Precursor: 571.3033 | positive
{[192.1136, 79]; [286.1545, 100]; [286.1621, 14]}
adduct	[2M+H]+
formula	C16H19N3O2
precursor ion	C32H39N6O4+
fragments	286.1545 C16H20N3O2+, 192.1136 C10H14N3O+
smiles	O=C(NCCOc1ccccc1)C1CCCc2[nH]ncc21
instrument	Bruker timsTOF Pro 2
collision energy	stepped 20/40/60 eV
ccs	234.1
